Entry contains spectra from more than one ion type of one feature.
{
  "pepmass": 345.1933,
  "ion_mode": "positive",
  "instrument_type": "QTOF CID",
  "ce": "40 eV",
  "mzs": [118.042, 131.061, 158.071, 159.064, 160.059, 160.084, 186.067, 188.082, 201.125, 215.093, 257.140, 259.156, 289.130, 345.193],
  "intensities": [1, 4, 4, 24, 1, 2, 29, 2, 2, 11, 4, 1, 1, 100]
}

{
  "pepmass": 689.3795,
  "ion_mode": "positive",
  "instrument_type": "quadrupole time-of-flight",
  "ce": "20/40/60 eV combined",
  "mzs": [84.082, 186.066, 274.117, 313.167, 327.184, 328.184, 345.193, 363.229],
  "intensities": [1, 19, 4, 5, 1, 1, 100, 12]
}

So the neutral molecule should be 344.1860 from 345.1933 as [M+H]+, 344.1861 from 689.3795 as [2M+H]+.
Question: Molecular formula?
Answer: C18H24N4O3
Question: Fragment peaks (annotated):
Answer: from the [M+H]+ precursor, 257.140 C14H17N4O+, 215.093 C11H11N4O+, 186.067 C10H8N3O+, 158.071 C9H8N3+
Question: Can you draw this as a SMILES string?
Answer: COCC1CN(C(=O)c2ccc(-n3cncn3)c(C)c2)CC(C)(C)O1
Question: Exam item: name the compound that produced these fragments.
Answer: 6-(methoxymethyl)-2,2-dimethyl-4-[3-methyl-4-(1H-1,2,4-triazol-1-yl)benzoyl]morpholine
